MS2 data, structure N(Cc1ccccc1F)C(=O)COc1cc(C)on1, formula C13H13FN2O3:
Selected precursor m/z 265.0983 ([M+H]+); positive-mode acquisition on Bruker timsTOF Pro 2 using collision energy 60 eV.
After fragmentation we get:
strong (>30%): 109.0452
medium (5-30%): 83.0295
weak (<5%): 89.0391
